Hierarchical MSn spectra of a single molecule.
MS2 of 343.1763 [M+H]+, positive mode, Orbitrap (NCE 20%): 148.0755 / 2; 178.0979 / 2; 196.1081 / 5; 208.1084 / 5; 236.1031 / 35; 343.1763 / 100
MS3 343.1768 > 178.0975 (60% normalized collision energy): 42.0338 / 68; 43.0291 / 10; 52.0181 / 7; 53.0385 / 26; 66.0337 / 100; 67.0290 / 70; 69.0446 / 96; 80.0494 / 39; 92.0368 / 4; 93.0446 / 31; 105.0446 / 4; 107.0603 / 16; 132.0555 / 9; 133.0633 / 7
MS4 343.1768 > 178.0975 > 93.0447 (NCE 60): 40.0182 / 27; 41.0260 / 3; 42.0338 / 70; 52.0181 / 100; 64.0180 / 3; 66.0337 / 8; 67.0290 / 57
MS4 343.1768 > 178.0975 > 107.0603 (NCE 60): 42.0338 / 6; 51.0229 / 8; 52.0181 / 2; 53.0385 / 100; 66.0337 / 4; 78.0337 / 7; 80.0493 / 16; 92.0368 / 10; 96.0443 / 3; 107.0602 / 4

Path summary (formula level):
C18H23N4O3+ -(C9H11NO2)-> C9H12N3O+ -(C4H7NO)-> C5H5N2+
C18H23N4O3+ -(C9H11NO2)-> C9H12N3O+ -(C3H5NO)-> C6H7N2+
{"formula": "C18H22N4O3", "class": "Benzenoids > Benzene and substituted derivatives > Anilides", "smiles": "Cc1cc(=O)n(CC(=O)N(C)c2ccccc2)c(N2CCOCC2)n1", "name": "N-METHYL-2-[4-METHYL-2-(MORPHOLIN-4-YL)-6-OXO-1,6-DIHYDROPYRIMIDIN-1-YL]-N-PHENYLACETAMIDE"}
